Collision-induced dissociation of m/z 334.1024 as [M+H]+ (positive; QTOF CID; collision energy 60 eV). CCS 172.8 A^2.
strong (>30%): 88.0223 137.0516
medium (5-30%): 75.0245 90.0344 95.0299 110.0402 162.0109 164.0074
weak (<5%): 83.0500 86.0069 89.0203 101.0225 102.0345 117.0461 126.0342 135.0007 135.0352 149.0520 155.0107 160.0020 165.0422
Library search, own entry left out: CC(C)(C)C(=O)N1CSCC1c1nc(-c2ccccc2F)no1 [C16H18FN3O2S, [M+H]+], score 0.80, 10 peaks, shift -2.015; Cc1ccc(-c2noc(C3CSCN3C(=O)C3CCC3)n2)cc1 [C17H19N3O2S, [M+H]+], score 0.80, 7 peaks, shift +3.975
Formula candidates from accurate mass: C16H16FN3O2S (+1.2 ppm), C13H20ClF4NS (+3.0 ppm), C16H11N7O2 (-6.9 ppm), C16H13F2N3O3 (+7.9 ppm), C10H16ClF4N5O (-8.5 ppm); 72 CHNOPSFCl formulas within 10 ppm
Molecular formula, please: C16H16FN3O2S
Determine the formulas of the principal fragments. 149.0520 C8H6FN2+; 137.0516 C7H6FN2+; 95.0299 C6H4F+; 88.0223 C3H6NS+; 83.0500 C5H7O+
Calculate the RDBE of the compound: 10
Suggested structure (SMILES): O=C(C1CCC1)N1CSCC1c1nc(-c2ccccc2F)no1
